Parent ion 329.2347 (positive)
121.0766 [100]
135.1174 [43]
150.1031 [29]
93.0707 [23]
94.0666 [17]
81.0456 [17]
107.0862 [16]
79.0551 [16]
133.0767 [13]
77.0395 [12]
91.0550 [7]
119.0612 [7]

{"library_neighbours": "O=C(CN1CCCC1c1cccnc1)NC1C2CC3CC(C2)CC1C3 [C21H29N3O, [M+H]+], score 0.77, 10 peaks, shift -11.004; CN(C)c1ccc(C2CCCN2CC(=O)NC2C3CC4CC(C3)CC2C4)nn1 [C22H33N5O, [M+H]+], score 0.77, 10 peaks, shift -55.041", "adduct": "[M+H]+", "neutral_mass": "328.2263", "formula": "C19H28N4O", "fragments": "150.1031 C8H12N3+, 135.1174 C10H15+, 121.0766 C7H9N2+, 107.0862 C8H11+, 94.0666 C6H8N+, 93.0707 C7H9+, 81.0456 C4H5N2+, 79.0551 C6H7+", "rdbe": "8", "smiles": "O=C(CN1CCCC1c1ccn[nH]1)NC1C2CC3CC(C2)CC1C3", "name": "N-(adamantan-2-yl)-2-[2-(1H-pyrazol-5-yl)pyrrolidin-1-yl]acetamide", "instrument": "Bruker timsTOF Pro 2", "collision_energy": "60 eV", "ccs": "187.6"}
